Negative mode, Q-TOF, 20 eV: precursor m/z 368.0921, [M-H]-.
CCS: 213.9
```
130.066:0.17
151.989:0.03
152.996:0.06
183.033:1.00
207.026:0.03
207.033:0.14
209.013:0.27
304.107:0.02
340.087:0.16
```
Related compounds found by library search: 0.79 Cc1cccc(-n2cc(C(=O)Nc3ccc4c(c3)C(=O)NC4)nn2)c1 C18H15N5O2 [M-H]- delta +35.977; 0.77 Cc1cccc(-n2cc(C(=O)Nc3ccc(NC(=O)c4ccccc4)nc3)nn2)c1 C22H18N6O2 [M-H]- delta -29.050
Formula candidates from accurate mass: C18H16ClN5O2 (+0.3 ppm), C9H20F4N5O2PS (-4.8 ppm), C16H15ClF3N5 (+7.0 ppm), C13H22ClFN3O4P (-7.2 ppm), C10H17ClFN7O5 (+8.1 ppm); 116 CHNOPSFCl formulas within 10 ppm
Elemental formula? C18H16ClN5O2
Assign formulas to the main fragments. 209.013 C9H6ClN2O2-, 183.033 C8H8ClN2O-, 151.989 C7H3ClNO-
Can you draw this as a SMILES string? C(=O)(Nc1cc(C(=O)NC)ccc1Cl)c1cn(-c2cccc(C)c2)nn1
